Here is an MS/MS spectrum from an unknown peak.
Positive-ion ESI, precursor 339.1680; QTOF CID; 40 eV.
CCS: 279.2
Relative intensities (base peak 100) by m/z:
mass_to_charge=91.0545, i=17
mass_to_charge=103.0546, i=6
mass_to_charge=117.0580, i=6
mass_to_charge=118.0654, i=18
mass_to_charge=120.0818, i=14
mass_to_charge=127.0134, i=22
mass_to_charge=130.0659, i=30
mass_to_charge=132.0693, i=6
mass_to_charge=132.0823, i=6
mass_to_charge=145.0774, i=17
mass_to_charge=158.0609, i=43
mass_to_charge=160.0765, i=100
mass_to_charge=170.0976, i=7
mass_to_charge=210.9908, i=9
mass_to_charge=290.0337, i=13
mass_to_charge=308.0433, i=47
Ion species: [M+H]+. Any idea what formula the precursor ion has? C16H19N8O+. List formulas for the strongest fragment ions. 91.0545 C7H7+. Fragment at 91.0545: C7H7+. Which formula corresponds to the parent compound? C16H18N8O. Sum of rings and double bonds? 12. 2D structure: Cc1cccc(-n2cc(C(=O)N3CCCC(c4nnn[nH]4)C3)nn2)c1.
